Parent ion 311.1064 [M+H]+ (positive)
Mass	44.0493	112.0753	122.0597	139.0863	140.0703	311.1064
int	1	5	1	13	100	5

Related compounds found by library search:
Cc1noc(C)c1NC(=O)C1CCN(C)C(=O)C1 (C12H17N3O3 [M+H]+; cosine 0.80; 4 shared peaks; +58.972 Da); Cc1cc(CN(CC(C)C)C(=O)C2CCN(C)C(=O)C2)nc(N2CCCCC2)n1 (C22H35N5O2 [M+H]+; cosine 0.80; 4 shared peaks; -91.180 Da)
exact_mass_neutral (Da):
310.0987
Q: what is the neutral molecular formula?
C14H18N2O4S
Output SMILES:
Cc1ccccc1S(=O)(=O)NC(=O)C1CCN(C)C(=O)C1
Instrument:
Orbitrap ID-X
CE:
NCE 20
